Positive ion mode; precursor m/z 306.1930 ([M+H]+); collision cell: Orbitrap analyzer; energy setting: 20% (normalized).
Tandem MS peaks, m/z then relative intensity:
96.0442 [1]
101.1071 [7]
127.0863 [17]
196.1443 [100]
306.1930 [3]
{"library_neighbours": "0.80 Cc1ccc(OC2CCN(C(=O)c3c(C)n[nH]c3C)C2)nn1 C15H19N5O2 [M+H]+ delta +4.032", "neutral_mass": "305.1852", "formula": "C15H23N5O2", "fragments": "196.1443 C10H18N3O+; 127.0863 C6H11N2O+; 101.1071 C5H13N2+", "groups": "tertiary amine, urea, piperazine, pyrrolidine", "smiles": "c1(OC2CCN(C(=O)N3CCN(C)CC3)C2)ccc(C)nn1"}
